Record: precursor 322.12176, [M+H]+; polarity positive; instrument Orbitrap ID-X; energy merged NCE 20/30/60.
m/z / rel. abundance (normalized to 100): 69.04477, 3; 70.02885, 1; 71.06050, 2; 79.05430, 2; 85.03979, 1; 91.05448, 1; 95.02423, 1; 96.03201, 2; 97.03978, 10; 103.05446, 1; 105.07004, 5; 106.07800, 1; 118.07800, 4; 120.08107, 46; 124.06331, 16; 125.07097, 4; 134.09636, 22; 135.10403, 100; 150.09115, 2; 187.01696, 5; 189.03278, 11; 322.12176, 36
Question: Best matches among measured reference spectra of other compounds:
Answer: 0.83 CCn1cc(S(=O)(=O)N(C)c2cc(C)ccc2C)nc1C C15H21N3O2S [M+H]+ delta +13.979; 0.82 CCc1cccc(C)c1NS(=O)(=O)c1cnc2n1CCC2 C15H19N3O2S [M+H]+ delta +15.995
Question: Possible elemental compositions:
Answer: C14H21ClFNO4 (+0.5 ppm), C15H19N3O3S (-0.7 ppm), C13H13F2N7O (-1.5 ppm); 27 CHNOPSFCl formulas within 5 ppm
Question: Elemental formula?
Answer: C15H19N3O3S
Question: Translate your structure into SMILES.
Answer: Cc1cccc(N(C)S(=O)(=O)c2cnn3c2OCCC3)c1C
